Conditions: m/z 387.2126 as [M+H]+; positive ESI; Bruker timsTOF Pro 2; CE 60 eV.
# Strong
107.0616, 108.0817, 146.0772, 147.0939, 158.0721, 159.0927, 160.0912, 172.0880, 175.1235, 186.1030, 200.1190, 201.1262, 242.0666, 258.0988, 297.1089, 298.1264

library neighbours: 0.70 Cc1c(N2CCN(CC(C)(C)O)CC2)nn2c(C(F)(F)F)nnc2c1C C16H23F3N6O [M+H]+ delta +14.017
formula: C17H25F3N6O
fragments: 298.1264 C13H15F3N5+; 297.1089 C12H12F3N6+
groups: alcohol; tertiary amine; piperazine; trifluoromethyl
smiles: Cc1c(N2CCN(CC(C)(C)O)C(C)C2)nn2c(C(F)(F)F)nnc2c1C
